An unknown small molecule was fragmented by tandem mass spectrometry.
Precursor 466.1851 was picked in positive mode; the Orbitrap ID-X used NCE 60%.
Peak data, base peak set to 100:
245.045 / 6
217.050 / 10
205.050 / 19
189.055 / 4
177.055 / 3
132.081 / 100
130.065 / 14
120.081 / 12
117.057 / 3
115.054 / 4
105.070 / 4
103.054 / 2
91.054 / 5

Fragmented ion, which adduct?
[M+H]+
Exact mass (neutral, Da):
465.1788
Best-matching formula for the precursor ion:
C26H28NO7+
Give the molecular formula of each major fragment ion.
245.045 C13H9O5+, 217.050 C12H9O4+, 205.050 C11H9O4+, 189.055 C11H9O3+, 132.081 C9H10N+, 130.065 C9H8N+, 120.081 C8H10N+, 91.054 C7H7+
Looking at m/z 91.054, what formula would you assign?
C7H7+
What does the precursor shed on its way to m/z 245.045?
C13H19NO2
Are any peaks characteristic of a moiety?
120.081 = phenylalanine immonium, 91.054 = benzyl/tropylium
Which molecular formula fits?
C26H27NO7
Calculate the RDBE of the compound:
14
State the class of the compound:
Carboxylic acids and derivatives
What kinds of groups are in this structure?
carboxylic acid; amide; benzene ring
Suggested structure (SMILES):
Cc1cc(=O)oc2c3c(cc(OCC(=O)NC(Cc4ccccc4)C(=O)O)c12)OC(C)(C)CC3
